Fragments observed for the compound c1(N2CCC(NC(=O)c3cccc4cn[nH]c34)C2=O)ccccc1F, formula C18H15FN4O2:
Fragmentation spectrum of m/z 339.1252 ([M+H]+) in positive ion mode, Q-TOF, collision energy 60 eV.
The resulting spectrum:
strong (>30%): 117.0458 90.0347 145.0407
medium (5-30%): 122.0411 [C7H5FN+]
weak (<5%): 124.0561 [C7H7FN+] 144.0570 135.0477 [C8H6FN+]
CCS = 177.2
